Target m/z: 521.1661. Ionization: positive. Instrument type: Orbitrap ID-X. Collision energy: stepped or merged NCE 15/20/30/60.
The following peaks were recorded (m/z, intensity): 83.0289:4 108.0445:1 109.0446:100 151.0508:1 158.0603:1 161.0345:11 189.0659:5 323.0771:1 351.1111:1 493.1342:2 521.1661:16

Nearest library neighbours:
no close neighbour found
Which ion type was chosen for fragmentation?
[M+H]+
Formula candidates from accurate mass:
C27H25FN4O4S (+1.5 ppm), C16H34Cl2F3N4O5P (-1.5 ppm), C21H27ClF6N2O4 (+4.7 ppm); 255 CHNOPSFCl formulas within 5 ppm
Molecular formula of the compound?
C27H25FN4O4S
Fragmentation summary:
109.0446 C7H6F+
Proposed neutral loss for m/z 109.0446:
C20H20N4O4S
Are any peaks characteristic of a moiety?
109.0446 = fluorobenzyl
Based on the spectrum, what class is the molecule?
Benzoic acids and derivatives
Annotated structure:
CCOC(=O)c1ccc(-n2cc(Cc3cnc(OCC)nc3)c(=O)nc2SCc2ccc(F)cc2)cc1
